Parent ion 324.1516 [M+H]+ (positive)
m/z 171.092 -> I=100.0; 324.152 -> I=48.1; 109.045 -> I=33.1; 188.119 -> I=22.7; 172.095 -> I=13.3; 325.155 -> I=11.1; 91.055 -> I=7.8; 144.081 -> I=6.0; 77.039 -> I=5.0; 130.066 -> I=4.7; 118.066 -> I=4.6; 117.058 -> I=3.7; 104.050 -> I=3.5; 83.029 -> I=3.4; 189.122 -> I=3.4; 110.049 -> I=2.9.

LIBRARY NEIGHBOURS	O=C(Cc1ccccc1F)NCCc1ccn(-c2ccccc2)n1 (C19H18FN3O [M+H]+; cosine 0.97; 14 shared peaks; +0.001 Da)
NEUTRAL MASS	323.1434
FORMULA	C19H18FN3O
FRAGMENTS	144.081 C10H10N+, 109.045 C7H6F+, 91.055 C7H7+
SMILES	c1ccc(F)cc1CC(=O)NCCc1ccn(-c2ccccc2)n1
INSTRUMENT	Bruker timsTOF Pro 2
COLLISION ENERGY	stepped 20/40/60 eV
CCS	176.3
